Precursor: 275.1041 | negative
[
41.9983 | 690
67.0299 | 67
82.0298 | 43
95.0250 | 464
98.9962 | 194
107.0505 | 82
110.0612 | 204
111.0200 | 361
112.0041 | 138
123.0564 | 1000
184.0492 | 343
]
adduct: [M-H]-
formula: C14H16N2O4
smiles: O=C(O)C1CCC2CN1C(=O)N2OCc1ccccc1
instrument: Orbitrap ID-X
collision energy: 60% (normalized)
